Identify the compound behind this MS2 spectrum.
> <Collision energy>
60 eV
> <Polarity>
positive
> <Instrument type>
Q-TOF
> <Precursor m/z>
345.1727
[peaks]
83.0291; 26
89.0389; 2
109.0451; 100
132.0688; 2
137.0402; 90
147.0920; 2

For [M+H]+ the neutral molecule weighs 345.1727 - 1.0073 = 344.1654.
Accurate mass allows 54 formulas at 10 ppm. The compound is C18H21FN4O2 (+1.7 ppm, 10 rings plus double bonds).
Reading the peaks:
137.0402 C8H6FO+, loss of C10H16N4O
109.0451 C7H6F+, loss of C11H16N4O2; fluorobenzyl
Assign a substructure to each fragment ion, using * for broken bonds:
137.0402 *C(=O)c1cccc(C)c1F
109.0451 *c1cccc(C)c1F
Pretty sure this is n1cc(C2CN(C(=O)c3cccc(C)c3F)CC2C(N)=O)c(C)n1C - formula checks out as C18H21FN4O2.
